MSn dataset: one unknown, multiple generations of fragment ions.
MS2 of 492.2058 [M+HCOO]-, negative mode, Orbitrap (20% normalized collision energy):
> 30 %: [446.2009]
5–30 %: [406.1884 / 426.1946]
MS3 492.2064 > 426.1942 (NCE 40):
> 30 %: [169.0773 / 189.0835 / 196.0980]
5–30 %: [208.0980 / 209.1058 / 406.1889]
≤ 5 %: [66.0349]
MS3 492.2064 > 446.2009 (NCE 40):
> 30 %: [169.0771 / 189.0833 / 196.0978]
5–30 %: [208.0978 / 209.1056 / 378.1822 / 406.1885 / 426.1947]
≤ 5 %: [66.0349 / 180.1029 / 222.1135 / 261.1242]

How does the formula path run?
C23H28F2N5O5- -(CH3FO2)-> C22H25FN5O3-
C23H28F2N5O5- -(CH2O2)-> C22H26F2N5O3-
1. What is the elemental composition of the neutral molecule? C22H27F2N5O3
2. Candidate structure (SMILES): CC(F)(F)c1ccc(Cn2cc(CCNC(=O)C34CCC(C(=O)O)(CC3)CC4)nn2)nc1
